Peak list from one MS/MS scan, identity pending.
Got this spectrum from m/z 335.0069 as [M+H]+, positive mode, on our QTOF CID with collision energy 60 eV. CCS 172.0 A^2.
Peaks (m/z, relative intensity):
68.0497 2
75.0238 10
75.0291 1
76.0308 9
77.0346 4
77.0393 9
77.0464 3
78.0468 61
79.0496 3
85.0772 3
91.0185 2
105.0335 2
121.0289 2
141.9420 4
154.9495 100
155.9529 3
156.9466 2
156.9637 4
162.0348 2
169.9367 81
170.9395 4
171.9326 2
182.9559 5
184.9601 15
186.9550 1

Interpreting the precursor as [M+H]+ gives M = 335.0069 - 1.0073, i.e. 333.9996 Da.
Elemental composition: C11H15BrN2O3S, +2.8 ppm, RDBE 5.
Assigned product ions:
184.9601 C7H6BrO+, loss of C4H10N2O2S
169.9367 C6H3BrO+, loss of C5H13N2O2S
154.9495 C6H4Br+, loss of C5H12N2O3S
78.0468 C6H6+, loss of C5H10BrN2O3S
75.0238 C6H3+, loss of C5H13BrN2O3S
Here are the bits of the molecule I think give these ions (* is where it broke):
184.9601 *c1ccc(Br)c(OC)c1
169.9367 *Oc1cc(*)ccc1Br
154.9495 *c1ccc(Br)c(*)c1
Record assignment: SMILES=COc1cc(S(=O)(=O)N2CCC(N)C2)ccc1Br; formula=C11H15BrN2O3S
